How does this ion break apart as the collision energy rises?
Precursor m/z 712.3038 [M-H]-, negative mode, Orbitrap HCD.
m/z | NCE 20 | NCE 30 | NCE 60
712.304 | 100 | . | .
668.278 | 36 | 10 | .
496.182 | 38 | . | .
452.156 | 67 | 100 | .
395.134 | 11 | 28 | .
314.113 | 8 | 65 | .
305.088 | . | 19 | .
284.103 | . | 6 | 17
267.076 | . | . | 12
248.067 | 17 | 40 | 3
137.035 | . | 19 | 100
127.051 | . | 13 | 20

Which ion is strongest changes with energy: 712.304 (C32H42N9O10-) at the low end, 137.035 (C6H5N2O2-) at the high end.
- Which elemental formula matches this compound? C32H43N9O10
- Elucidated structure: c1ccccc1CC(NC(=O)C(NC(=O)C(CCC(=O)O)NC(=O)C(CCCN=C(N)N)NC(C)=O)C(C)O)C(=O)Nc1ccc([N+](=O)[O-])cc1
- Substance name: RETF
